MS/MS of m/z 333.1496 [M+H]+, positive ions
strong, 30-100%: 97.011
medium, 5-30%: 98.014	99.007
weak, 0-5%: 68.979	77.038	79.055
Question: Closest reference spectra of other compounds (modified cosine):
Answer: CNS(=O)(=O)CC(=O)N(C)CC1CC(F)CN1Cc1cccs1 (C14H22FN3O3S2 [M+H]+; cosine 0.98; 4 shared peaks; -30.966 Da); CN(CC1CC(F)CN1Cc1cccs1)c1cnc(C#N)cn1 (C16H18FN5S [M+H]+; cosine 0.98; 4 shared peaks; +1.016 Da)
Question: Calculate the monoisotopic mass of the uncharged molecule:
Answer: 332.1419
Question: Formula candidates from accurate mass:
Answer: C16H26Cl2N2O (+0.3 ppm), C15H20N6OS (+1.2 ppm), C14H25ClN4OS (-4.3 ppm); 54 CHNOPSFCl formulas within 10 ppm
Question: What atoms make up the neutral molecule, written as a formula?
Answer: C15H20N6OS
Question: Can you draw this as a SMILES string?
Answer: O=C(Cn1cnnn1)N(Cc1ccsc1)C1CC12CCNCC2
Question: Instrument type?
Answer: Bruker timsTOF Pro 2
Question: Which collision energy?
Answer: 60 eV
Question: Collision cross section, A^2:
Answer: 176.1
